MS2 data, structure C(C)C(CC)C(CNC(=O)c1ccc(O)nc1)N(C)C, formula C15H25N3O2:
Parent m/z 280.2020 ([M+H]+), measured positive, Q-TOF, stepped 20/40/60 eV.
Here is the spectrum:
ms2 = [
    (94.0299, 130, "C5H4NO+"),
    (97.1021, 23, "C7H13+"),
    (114.1287, 46, "C7H16N+"),
    (122.0246, 1000, "C6H4NO2+"),
    (139.0511, 109, "C6H7N2O2+"),
    (151.0511, 128, "C7H7N2O2+"),
    (235.1448, 541, "C13H19N2O2+"),
    (280.2026, 283, "C15H26N3O2+")
]
CCS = 172.0
